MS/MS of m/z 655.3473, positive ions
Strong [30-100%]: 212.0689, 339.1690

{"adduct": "[2M+Na]+", "neutral_mass": "316.1787", "formula": "C18H24N2O3", "smiles": "CC1(C)CCN(C(=O)C(C)(O)CN2Cc3ccccc3C2=O)C1", "instrument": "Bruker timsTOF Pro 2", "collision_energy": "60 eV", "ccs": "254.4"}
